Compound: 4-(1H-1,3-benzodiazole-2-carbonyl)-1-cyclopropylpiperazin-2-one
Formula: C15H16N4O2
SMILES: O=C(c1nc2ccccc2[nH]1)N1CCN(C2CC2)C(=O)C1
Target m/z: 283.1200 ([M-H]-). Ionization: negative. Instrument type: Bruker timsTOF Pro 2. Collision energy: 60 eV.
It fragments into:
[116.038,34%] "C7H4N2-" | [116.049,11%] | [117.046,100%] "C7H5N2-" | [130.053,5%] "C8H6N2-" | [142.040,5%] "C8H4N3-"
